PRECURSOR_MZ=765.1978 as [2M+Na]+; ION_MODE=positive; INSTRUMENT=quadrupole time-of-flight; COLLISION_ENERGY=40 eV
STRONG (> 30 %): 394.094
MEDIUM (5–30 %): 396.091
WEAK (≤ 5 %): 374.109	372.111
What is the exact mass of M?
371.1037
Provide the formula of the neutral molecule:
C19H18ClN3O3
Which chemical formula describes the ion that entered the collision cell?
C38H36Cl2N6NaO6+
